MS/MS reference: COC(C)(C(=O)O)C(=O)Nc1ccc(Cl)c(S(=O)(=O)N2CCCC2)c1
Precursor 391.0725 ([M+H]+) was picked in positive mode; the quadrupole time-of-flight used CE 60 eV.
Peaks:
M 5-30% | 117.058; 126.011; 162.011; 167.014; 195.008
S 30-100% | 70.066; 127.019; 154.006
